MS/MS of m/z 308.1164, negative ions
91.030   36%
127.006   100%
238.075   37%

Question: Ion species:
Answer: [M-H]-
Question: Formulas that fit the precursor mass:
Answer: C15H20ClN3O2 (-2.4 ppm), C8H17ClFN9O (+2.6 ppm), C11H15F4N5O (+7.8 ppm); 31 CHNOPSFCl formulas within 10 ppm
Question: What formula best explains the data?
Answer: C15H20ClN3O2
Question: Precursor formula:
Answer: C15H19ClN3O2-
Question: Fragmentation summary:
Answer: 238.075 C11H13ClN3O-, 127.006 C5H4ClN2-, 91.030 C5H3N2-
Question: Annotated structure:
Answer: CCCC(=O)N1CCCCC1C(=O)Nc1ncccc1Cl
Question: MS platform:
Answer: Bruker timsTOF Pro 2
Question: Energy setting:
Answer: 40 eV
Question: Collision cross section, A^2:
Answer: 172.6
